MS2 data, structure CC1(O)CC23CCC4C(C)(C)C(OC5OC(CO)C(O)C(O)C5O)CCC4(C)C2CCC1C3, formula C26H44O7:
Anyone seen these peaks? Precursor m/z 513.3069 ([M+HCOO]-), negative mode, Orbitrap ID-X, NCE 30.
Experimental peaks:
BIG PEAKS, above 30% of base peak: [44.9978 [CHO2-]]
MID-SIZE PEAKS, 5-30%: [161.0452 [C6H9O5-], 467.3000 [C26H43O7-]]
SMALL PEAKS, below 5%: [71.0135 [C3H3O2-], 101.0240 [C4H5O3-], 513.3093]
